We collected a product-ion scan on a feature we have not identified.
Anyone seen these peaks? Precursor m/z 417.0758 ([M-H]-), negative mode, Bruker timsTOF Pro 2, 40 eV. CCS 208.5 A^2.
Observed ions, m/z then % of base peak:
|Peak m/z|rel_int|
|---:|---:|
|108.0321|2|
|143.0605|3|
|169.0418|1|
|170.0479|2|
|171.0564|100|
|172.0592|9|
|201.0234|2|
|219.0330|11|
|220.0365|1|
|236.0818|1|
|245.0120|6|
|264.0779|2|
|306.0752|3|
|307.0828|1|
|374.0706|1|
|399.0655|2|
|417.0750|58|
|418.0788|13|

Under [M-H]-, neutral M equals 417.0758 + 1.0073 = 418.0831 Da.
Mass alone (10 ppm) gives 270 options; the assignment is C22H15ClN4O3, error -0.5 ppm, RDBE 17.
Formulas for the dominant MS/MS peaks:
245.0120 C12H6ClN2O2-, loss of C10H8N2O
219.0330 C11H8ClN2O-, loss of C11H6N2O2
171.0564 C10H7N2O-, loss of C12H7ClN2O2
143.0605 C9H7N2-, loss of C13H7ClN2O3
Fragment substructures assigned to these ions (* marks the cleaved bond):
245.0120 *C(=O)Nc1ccc(Oc2ccc(Cl)cc2)nc1
219.0330 *Nc1ccc(Oc2ccc(Cl)cc2)nc1
171.0564 *c1ccc(-c2ccncc2)[nH]c1=O
Pretty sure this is O=C(Nc1ccc(Oc2ccc(Cl)cc2)nc1)c1ccc(-c2ccncc2)[nH]c1=O - formula checks out as C22H15ClN4O3.
